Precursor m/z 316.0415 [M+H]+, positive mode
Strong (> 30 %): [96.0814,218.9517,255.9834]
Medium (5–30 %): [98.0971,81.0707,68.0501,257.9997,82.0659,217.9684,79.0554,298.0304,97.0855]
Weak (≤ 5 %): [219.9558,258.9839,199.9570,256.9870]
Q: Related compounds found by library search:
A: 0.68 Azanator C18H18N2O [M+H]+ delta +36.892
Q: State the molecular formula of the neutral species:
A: C13H14ClNO4S
Q: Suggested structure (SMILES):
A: C=CCN(C1CC1)S(=O)(=O)c1cc(Cl)ccc1C(=O)O
Q: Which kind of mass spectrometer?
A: Bruker timsTOF Pro 2
Q: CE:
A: 20 eV
Q: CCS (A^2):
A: 159.8
